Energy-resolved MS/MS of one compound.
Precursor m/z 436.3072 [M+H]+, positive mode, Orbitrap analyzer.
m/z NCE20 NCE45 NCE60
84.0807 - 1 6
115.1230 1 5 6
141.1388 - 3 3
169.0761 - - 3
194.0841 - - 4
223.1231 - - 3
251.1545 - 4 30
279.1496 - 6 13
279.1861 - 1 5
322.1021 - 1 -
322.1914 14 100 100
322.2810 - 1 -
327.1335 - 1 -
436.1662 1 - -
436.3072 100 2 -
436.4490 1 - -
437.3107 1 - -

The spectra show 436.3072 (C26H38N5O+) as the strongest signal at low energy, with 322.1914 (C20H24N3O+) taking its place at high energy.
fragments: 322.1914 C20H24N3O+, 279.1496 C18H19N2O+, 251.1545 C17H19N2+
formula: C26H37N5O
smiles: C1CN(CCNC(=O)c2cccc(-c3ccc(N4CCCCCC4)nc3)c2)CCN1CC
name: 3-[6-(AZEPAN-1-YL)PYRIDIN-3-YL]-N-[2-(4-ETHYLPIPERAZIN-1-YL)ETHYL]BENZAMIDE
